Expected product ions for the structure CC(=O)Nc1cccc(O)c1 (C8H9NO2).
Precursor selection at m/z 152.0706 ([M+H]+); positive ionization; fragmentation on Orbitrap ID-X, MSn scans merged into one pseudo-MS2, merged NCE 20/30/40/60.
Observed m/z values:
30-100%: m/z 65.038 110.060
5-30%: m/z 43.018 92.049 93.033 111.044 152.070
0-5%: m/z 82.065
